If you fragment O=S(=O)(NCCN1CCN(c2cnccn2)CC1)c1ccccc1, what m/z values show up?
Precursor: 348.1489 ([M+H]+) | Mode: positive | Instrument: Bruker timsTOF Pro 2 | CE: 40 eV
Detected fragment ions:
# Intense [30-100%]
122.072 141.001 148.087 162.089 184.043
# Moderate [5-30%]
78.041 85.077 95.064 120.056 161.977
CCS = 182.3
